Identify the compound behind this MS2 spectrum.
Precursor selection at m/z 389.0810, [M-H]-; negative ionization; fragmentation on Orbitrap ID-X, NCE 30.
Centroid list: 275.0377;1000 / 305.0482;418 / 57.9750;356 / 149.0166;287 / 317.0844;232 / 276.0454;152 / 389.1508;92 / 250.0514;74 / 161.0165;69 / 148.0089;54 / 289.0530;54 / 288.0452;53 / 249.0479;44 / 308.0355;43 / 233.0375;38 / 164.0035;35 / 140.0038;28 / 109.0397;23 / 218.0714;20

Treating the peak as [M-H]- leaves a neutral of 389.0810 + 1.0073 = 390.0883 Da.
101 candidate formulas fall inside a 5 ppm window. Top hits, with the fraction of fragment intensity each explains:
C13H19ClN6O4S +1.5 ppm, 92%
C12H19N6O5PS +1.9 ppm, 92%
C19H14N6O2S -4.1 ppm, 100%
Consensus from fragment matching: C19H14N6O2S (-4.1 ppm error, RDBE 16).
Candidate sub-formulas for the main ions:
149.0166 C7H5N2S-, loss of C12H8N4O2
148.0089 C7H4N2S-, loss of C12H9N4O2
The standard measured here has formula C19H14N6O2S and structure C(=O)(OCC)c1nnn2c1nc(Sc1nc3ccccc3[nH]1)c1ccccc12.
